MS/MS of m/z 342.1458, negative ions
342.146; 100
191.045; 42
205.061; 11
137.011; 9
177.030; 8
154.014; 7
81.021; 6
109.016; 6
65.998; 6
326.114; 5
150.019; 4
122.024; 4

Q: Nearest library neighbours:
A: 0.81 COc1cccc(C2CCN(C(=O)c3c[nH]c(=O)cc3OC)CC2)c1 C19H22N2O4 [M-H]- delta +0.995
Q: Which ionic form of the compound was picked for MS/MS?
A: [M-H]-
Q: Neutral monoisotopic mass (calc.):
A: 343.1532
Q: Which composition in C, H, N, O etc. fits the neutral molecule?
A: C18H21N3O4
Q: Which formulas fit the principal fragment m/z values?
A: 205.061 C10H9N2O3-; 191.045 C9H7N2O3-; 137.011 C6H3NO3-
Q: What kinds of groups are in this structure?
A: amide, methoxy, aniline nitrogen, benzene ring, pyridine, piperazine
Q: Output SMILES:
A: COc1cccc(N2CCN(C(=O)c3c[nH]c(=O)cc3OC)CC2)c1
Q: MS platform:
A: Orbitrap ID-X
Q: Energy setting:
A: merged NCE 20/45/60
